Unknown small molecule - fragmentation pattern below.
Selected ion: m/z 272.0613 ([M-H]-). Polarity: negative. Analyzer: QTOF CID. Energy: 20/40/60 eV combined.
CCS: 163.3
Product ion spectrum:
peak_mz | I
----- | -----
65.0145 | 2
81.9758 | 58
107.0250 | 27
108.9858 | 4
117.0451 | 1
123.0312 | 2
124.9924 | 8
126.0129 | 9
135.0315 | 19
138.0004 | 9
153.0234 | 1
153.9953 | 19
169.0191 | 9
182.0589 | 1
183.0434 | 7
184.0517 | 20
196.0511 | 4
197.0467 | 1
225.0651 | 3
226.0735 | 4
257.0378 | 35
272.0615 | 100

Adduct [M-H]- -> M = 272.0613 + 1.0073 = 273.0686 Da
10 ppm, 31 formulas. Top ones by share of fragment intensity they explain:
C12H11N5OS +0.5 ppm, 100%
C9H12FN5O2S -3.7 ppm, 93%
C9H9F2N5O3 +4.5 ppm, 67%
Assigned: C12H11N5OS; ppm error +0.5; rings + double bonds 10.
With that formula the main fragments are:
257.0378 C11H7N5OS-, loss of a methyl radical (CH3)
226.0735 C11H8N5O-, loss of CH2S
196.0511 C11H6N3O-, loss of CH4N2S
135.0315 C5H3N4O-, loss of C7H7NS
126.0129 C4H4N3S-, loss of C8H6N2O
Substructure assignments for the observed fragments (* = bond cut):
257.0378 *Sc1n[nH]c(N)c1-c1nc(-c2ccccc2)no1
226.0735 *c1n[nH]c(N)c1-c1nc(-c2ccccc2)no1
126.0129 *c1c(SC)n[nH]c1N
The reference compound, c1ccccc1-c1noc(-c2c(SC)n[nH]c2N)n1, has the formula C12H11N5OS.
